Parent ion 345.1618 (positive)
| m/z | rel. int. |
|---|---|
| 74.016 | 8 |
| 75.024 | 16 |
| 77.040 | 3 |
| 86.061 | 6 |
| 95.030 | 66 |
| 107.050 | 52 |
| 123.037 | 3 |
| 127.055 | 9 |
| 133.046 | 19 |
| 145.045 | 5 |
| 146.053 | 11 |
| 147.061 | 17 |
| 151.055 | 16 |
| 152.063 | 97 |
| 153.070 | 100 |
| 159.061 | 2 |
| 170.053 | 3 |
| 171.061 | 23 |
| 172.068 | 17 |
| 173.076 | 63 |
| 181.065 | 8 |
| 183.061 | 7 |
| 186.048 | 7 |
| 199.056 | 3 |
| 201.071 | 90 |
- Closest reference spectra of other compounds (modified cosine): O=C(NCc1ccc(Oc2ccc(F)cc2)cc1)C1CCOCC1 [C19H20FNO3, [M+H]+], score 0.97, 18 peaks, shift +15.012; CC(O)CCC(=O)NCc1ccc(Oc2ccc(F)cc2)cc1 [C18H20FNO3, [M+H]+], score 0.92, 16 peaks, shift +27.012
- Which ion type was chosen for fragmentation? [M+H]+
- Which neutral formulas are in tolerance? C20H25O3P (+1.1 ppm), C19H21FN2O3 (+2.6 ppm), C9H22F2N8O2S (-2.7 ppm), C13H23F3N2O5 (-4.0 ppm); 63 CHNOPSFCl formulas within 10 ppm
- Deduce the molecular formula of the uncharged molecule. C19H21FN2O3
- Which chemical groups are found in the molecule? amide; secondary amine; benzene ring; morpholine; aryl fluoride
- So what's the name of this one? N-{[4-(4-fluorophenoxy)phenyl]methyl}-2-(morpholin-2-yl)acetamide
- What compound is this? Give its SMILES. O=C(CC1CNCCO1)NCc1ccc(Oc2ccc(F)cc2)cc1
- Which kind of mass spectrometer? Bruker timsTOF Pro 2
- Collision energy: 60 eV
- Collision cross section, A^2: 193.2
